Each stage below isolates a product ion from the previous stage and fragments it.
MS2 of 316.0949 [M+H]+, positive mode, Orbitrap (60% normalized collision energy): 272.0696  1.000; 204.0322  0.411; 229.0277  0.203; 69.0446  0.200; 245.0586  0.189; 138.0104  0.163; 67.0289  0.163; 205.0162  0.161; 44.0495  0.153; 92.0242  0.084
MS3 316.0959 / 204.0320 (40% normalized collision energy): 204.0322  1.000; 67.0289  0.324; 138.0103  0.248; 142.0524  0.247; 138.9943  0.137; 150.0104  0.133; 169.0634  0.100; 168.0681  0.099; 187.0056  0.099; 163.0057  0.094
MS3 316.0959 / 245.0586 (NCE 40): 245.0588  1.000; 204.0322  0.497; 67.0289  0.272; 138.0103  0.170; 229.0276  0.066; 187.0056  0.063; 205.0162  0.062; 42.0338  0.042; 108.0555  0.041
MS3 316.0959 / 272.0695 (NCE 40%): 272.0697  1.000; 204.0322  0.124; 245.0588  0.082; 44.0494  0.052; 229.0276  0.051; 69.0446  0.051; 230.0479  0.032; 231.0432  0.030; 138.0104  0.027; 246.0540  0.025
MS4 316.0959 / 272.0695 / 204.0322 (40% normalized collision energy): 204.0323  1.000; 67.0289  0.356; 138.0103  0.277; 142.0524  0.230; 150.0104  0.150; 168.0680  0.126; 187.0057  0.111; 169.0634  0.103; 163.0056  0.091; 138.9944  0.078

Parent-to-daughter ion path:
C15H15ClN5O+, minus C5H8N2O gives C10H7ClN3+
C15H15ClN5O+, minus C3H5NO gives C12H10ClN4+
C15H15ClN5O+, minus C2H4O gives C13H11ClN5+, minus C3H4N2 gives C10H7ClN3+
FORMULA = C15H14ClN5O
SMILES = Clc1ccc(-c2nc(N3CCOCC3)nc(N)c2C#N)cc1
